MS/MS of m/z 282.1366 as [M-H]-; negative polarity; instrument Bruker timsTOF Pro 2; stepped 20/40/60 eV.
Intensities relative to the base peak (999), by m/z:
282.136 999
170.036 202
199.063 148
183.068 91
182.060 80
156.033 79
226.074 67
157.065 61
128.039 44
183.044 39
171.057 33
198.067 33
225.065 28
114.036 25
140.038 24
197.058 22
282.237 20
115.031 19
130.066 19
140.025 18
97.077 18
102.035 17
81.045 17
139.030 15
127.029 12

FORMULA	C15H17N5O
GROUPS	benzene ring
NAME	3-tert-butyl-5-[4-(5-methyl-4H-1,2,4-triazol-3-yl)phenyl]-1,2,4-oxadiazole
SMILES	Cc1nnc(-c2ccc(-c3nc(C(C)(C)C)no3)cc2)[nH]1
